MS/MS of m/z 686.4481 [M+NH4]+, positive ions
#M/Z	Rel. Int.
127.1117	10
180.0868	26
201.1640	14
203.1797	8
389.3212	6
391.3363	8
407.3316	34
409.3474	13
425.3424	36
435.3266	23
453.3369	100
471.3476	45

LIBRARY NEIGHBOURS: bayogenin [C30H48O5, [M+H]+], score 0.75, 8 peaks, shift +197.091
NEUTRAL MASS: 668.4136
FORMULA: C36H60O11
CLASS: Terpene glycosides
SMILES: CC(CCC(O)C(C)(C)O)C1CCC2(C)C3CCC4C(C)(C(=O)OC5OC(CO)C(O)C(O)C5O)C(O)CC(O)C45CC35CCC12C
INSTRUMENT: Orbitrap ID-X
COLLISION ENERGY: NCE 20
